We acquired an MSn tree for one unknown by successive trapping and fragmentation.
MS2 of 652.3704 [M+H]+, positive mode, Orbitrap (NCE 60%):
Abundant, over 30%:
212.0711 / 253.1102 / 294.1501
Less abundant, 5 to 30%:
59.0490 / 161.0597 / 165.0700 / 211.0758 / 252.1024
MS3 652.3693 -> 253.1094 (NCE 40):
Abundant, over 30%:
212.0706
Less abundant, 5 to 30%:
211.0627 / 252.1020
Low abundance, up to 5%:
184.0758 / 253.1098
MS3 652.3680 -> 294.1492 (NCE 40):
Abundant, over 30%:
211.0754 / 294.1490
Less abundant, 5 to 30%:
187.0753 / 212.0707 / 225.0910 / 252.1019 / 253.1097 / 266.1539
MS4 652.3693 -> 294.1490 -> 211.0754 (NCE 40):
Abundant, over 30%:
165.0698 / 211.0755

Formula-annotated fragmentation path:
C34H54NO11+ -(C18H39O9)-> C16H15NO2+
C34H54NO11+ -(C15H34O9)-> C19H20NO2+ -(C5H9N)-> C14H11O2+
Question: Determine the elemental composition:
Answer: C34H53NO11
Question: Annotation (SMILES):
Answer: C=CCN1CCC23c4c5ccc(O)c4OC2C(OCCOCCOCCOCCOCCOCCOCCOC)CCC3(O)C1C5
Question: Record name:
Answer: Naloxegol
